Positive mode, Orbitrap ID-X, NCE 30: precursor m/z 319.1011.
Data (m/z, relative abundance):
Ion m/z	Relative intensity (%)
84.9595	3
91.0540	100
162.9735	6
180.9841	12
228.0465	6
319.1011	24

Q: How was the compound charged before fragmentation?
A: [M+H]+
Q: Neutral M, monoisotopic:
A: 318.0939
Q: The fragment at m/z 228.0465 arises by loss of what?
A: C7H7
Q: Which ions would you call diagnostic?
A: 91.0540 = benzyl/tropylium
Q: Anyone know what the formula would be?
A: C18H14N4S
Q: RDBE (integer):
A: 14
Q: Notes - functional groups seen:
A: thioether, benzene ring
Q: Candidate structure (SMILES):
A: c1ccc(CSc2nnc3ccc(-c4ccccc4)nn23)cc1
